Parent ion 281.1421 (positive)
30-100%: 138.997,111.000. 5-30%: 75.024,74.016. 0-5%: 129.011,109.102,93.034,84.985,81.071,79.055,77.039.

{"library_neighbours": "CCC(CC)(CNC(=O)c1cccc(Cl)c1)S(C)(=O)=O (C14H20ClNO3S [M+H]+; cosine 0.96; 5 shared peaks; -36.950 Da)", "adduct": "[M+H]+", "candidate_formulas": "C12H24O5S (+1.4 ppm), C15H21ClN2O (+2.1 ppm), C14H26Cl2O (-4.5 ppm), C8H15F3N8 (-8.4 ppm); 21 CHNOPSFCl formulas within 10 ppm", "formula": "C15H21ClN2O", "fragments": "111.000 C6H4Cl+; 75.024 C6H3+; 74.016 C6H2+", "smiles": "NC1(CNC(=O)c2ccccc2Cl)CCCCCC1", "instrument": "Bruker timsTOF Pro 2", "collision_energy": "60 eV", "ccs": "166.6"}
